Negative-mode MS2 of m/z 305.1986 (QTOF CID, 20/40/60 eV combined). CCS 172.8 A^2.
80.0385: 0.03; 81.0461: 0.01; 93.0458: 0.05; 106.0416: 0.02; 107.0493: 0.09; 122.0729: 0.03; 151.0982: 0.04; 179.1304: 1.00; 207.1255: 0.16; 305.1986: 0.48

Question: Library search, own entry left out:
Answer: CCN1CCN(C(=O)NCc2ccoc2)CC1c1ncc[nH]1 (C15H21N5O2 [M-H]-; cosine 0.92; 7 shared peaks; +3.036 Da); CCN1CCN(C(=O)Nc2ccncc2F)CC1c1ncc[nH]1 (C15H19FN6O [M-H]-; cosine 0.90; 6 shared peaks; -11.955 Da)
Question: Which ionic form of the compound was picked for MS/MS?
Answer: [M-H]-
Question: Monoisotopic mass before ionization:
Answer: 306.2056
Question: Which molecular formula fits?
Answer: C16H26N4O2
Question: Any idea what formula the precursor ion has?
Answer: C16H25N4O2-
Question: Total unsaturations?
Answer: 6
Question: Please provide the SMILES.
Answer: C1CN(C(=O)C2(O)CCCCC2)CC(c2ncc[nH]2)N1CC
